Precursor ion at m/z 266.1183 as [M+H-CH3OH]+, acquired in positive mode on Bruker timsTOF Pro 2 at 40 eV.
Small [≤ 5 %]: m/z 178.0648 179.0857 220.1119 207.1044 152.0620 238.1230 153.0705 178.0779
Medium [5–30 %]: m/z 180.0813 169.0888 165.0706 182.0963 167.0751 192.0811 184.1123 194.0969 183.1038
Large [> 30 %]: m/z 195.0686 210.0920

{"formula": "C18H19NO3", "smiles": "COC(=O)CCC(=O)N(C)c1ccccc1-c1ccccc1", "name": "methyl 3-({[1,1'-biphenyl]-2-yl}(methyl)carbamoyl)propanoate"}
